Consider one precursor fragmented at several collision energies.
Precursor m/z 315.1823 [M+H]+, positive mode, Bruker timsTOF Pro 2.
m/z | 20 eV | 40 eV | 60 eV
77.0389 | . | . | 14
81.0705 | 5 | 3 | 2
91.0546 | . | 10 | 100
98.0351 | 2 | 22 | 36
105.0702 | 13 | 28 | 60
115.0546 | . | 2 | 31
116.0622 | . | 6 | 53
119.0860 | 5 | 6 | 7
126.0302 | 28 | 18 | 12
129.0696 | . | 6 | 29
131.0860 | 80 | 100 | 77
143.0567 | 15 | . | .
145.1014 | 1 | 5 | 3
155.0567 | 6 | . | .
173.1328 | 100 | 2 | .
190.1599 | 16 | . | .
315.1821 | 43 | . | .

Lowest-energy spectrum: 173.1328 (C13H17+) on top. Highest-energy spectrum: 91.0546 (C7H7+) on top.
1. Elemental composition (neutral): C17H22N4O2
2. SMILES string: C1CC(c2ccc(C)cc2)C(CC)N1C(=O)Cn1cn[nH]c1=O
